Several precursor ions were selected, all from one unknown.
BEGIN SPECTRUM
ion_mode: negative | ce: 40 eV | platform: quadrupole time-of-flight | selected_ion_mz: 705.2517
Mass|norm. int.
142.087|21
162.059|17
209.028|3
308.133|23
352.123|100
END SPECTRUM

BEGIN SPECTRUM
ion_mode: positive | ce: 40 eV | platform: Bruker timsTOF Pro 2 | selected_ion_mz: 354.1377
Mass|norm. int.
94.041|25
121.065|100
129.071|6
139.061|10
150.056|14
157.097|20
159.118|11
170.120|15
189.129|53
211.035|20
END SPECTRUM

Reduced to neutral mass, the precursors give 353.1295 from 705.2517 as [2M-H]-, 353.1304 from 354.1377 as [M+H]+.
FORMULA	C17H23NO5S
FRAGMENTS	from the [2M-H]- precursor, 352.123 C17H22NO5S-, 308.133 C16H22NO3S-, 162.059 C6H12NO2S-, 142.087 C7H12NO2-
SMILES	O=C(O)CC1CCCCN1S(=O)(=O)CCc1ccc2c(c1)CCO2
